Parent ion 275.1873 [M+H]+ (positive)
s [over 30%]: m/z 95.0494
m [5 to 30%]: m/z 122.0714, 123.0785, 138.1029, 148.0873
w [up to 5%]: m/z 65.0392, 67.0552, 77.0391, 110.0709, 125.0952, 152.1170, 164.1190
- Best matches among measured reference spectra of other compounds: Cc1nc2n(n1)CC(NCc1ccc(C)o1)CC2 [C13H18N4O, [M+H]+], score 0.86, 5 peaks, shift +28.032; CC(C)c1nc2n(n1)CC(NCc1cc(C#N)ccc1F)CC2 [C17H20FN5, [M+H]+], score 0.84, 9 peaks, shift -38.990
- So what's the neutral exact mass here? 274.1794
- Formula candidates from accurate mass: C12H23FN4O2 (-1.8 ppm), C15H22N4O (+2.4 ppm), C13H27N2O2P (-3.6 ppm); 9 CHNOPSFCl formulas within 10 ppm
- Give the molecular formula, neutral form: C15H22N4O
- Give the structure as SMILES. Cc1ccc(CNC2CCc3nc(C(C)C)nn3C2)o1
- MS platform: Bruker timsTOF Pro 2
- Energy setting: 60 eV
- CCS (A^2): 169.6
